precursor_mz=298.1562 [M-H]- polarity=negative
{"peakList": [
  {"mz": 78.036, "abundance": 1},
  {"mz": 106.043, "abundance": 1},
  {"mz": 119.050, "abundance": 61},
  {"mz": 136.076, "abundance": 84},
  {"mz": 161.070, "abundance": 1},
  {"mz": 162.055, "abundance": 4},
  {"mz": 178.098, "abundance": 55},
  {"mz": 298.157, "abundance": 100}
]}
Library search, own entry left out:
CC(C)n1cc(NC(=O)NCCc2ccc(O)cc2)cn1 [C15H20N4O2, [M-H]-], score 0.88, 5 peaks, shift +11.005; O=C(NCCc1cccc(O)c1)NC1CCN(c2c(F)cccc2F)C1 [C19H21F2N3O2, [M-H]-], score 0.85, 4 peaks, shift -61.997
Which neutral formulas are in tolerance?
C17H21N3O2 (+0.3 ppm), C12H24F3N3S (-2.8 ppm), C12H27FNO4P (-9.0 ppm), C13H27ClFNO3 (-9.6 ppm); 24 CHNOPSFCl formulas within 10 ppm
Top-ranked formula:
C17H21N3O2
Annotate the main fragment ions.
178.098 C9H12N3O-, 162.055 C9H8NO2-, 136.076 C8H10NO-, 119.050 C8H7O-
Which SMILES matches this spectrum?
CCC(NC(=O)NCCc1ccc(O)cc1)c1ccncc1
Instrument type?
Bruker timsTOF Pro 2
Collision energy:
20 eV
CCS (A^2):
170.7
